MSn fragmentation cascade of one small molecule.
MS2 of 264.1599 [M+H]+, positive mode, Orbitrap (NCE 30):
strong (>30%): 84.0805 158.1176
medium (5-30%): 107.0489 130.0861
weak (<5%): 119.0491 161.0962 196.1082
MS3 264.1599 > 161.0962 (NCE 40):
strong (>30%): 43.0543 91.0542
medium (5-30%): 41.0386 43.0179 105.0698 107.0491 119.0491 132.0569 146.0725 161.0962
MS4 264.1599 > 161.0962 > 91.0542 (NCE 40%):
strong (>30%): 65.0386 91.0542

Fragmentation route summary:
C15H22NO3+ -(C4H9NO2)-> C11H13O+ -(C4H6O)-> C7H7+
1. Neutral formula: C15H21NO3
2. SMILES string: CCOC(=O)CN1Cc2ccccc2OC(C)(C)C1
